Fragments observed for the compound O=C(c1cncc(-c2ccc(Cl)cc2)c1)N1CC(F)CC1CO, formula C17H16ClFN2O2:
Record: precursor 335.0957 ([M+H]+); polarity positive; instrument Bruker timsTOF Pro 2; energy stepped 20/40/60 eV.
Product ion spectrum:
strong (>30%): 188.027 [C11H7ClN+] 218.034 335.096 [C17H17ClFN2O2+]
medium (5-30%): 127.054 128.062 152.050 153.057 154.065 [C11H8N+] 155.073 161.015 190.032 216.021 [C12H7ClNO+]
weak (<5%): 82.065 [C5H8N+] 102.072 [C5H9FN+] 126.047 162.013 163.022 192.038 234.032
